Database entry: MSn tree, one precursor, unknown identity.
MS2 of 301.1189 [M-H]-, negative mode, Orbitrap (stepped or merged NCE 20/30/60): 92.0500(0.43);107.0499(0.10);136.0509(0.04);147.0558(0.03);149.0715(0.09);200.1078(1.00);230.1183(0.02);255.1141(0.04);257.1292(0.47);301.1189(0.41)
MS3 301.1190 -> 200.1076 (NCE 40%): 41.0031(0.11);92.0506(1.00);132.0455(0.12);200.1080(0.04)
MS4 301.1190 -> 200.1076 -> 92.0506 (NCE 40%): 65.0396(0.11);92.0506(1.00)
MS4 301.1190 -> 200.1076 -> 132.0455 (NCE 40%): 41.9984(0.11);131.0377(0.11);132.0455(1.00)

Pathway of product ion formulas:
C16H17N2O4- -(C3H3NO3)-> C13H14NO- -(C7H8O)-> C6H6N-
C16H17N2O4- -(C3H3NO3)-> C13H14NO- -(C5H8)-> C8H6NO-
What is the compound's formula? C16H18N2O4. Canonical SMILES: O=C(O)CNC(=O)c1ccc(NC(=O)CC2C=CCC2)cc1.
